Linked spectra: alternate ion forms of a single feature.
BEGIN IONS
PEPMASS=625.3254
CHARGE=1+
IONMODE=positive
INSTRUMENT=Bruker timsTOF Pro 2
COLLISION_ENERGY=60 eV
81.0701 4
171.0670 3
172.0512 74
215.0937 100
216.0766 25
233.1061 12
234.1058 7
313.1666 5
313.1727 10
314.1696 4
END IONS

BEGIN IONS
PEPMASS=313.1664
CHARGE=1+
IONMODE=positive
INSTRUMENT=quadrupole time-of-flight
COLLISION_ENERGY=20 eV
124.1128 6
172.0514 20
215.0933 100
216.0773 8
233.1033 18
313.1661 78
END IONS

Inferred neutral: 312.1591 from 625.3254 as [2M+H]+, 312.1591 from 313.1664 as [M+H]+
formula	C17H20N4O2
fragments	from the [M+H]+ precursor, 233.1033 C11H13N4O2+; 216.0773 C11H10N3O2+; 215.0933 C11H11N4O+; 172.0514 C9H6N3O+; 124.1128 C8H14N+
smiles	c1cccc(-n2ncc(C(=O)N3CCOC4CCCCC43)n2)c1
